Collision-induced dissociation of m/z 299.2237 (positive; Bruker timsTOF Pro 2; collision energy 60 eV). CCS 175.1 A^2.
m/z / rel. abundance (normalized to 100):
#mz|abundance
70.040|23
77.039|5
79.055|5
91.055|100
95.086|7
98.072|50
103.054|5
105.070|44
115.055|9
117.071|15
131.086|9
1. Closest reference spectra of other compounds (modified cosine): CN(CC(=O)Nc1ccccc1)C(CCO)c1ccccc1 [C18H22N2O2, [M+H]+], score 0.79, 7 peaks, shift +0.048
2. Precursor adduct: [M+H]+
3. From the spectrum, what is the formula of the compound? C18H26N4
4. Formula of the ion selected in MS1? C18H27N4+
5. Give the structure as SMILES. CCn1cnnc1CNC1CCC(C)(c2ccccc2)CC1
